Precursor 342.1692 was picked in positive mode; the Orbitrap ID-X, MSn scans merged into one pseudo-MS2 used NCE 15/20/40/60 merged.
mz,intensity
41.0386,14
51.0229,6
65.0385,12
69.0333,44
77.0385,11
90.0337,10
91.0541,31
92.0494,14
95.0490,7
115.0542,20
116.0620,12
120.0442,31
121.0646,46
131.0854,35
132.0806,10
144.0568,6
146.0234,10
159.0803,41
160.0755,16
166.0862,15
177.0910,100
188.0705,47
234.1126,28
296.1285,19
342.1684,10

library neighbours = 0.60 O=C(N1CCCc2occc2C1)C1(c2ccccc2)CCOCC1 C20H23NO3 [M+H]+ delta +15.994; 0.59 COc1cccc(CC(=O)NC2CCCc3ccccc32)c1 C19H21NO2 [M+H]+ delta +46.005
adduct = [M+H]+
candidate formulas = C15H32ClNOS2 (+1.6 ppm), C21H24FNS (+1.7 ppm), C13H20FN7O3 (+2.2 ppm), C20H23NO4 (-2.3 ppm); 21 CHNOPSFCl formulas within 5 ppm
formula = C20H23NO4
groups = ester, amide, benzene ring
smiles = c1cccc(OCCCC(=O)Nc2ccccc2C(=O)OCC)c1C
